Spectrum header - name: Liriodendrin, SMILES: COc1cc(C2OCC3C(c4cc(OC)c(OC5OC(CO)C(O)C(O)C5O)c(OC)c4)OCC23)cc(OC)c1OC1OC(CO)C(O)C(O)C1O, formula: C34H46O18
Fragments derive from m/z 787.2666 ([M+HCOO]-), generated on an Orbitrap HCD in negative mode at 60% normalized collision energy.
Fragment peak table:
faint | 137.0237 207.0652
moderate | 151.0029 152.0470 387.1078 402.1317
intense | 166.0262 181.0498
